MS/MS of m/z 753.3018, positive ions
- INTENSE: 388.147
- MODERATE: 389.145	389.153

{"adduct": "[2M+Na]+", "formula": "C18H24FN3O2S", "instrument": "Bruker timsTOF Pro 2", "collision_energy": "40 eV", "ccs": "280.7"}
